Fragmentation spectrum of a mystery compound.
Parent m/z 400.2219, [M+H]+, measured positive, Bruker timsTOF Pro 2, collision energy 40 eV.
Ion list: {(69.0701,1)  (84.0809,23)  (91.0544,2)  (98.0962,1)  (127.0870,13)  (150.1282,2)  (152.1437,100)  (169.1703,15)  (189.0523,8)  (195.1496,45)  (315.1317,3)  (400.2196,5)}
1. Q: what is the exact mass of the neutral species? 399.2134
2. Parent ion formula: C20H29F3N3O2+
3. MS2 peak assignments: 195.1496 C11H19N2O+, 152.1437 C10H18N+, 84.0809 C5H10N+
4. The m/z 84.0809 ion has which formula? C5H10N+
5. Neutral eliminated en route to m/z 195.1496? C9H10F3NO
6. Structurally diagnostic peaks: 91.0544 = benzyl/tropylium; 84.0809 = tetrahydropyridinium (piperidine type)
7. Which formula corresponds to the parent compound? C20H28F3N3O2
8. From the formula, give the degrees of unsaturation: 7
9. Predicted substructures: tertiary amine; urea; benzene ring; piperidine; trifluoromethyl
10. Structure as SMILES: O=C(NCc1ccccc1OCC(F)(F)F)NC1CCN(C2CCCC2)CC1
